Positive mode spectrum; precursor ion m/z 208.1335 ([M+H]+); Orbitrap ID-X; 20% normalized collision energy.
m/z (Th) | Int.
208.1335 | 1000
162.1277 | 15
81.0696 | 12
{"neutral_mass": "207.1259", "candidate_formulas": "C12H17NO2 (+1.4 ppm), C5H17N7S (-1.9 ppm), C9H18FNO3 (-4.1 ppm)", "formula": "C12H17NO2", "precursor_ion": "C12H18NO2+", "name": "Ciclopirox", "smiles": "Cc1cc(C2CCCCC2)n(O)c(=O)c1"}
